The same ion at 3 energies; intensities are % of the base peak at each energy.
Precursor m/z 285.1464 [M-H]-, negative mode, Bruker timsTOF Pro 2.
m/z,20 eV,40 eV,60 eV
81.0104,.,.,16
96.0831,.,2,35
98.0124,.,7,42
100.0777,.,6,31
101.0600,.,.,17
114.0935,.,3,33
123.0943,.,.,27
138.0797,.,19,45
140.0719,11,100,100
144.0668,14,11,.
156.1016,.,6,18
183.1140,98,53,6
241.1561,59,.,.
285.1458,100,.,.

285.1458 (C13H21N2O5-) dominates at low energy and 140.0719 (C7H10NO2-) at high energy.
Q: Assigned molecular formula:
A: C13H22N2O5
Q: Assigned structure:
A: CC(C)(C)C(=O)NCC(=O)N1CCOCC1CC(=O)O
